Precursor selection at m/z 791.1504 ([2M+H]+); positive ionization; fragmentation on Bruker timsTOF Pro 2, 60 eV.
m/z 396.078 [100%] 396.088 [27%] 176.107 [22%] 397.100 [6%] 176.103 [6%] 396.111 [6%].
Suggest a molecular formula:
C15H17N5O4S2
Functional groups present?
sulfonamide, benzene ring, pyridine
Give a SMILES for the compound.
C(C)(C)c1nnc2ccc(NS(=O)(=O)c3ccc(S(N)(=O)=O)cc3)cn12
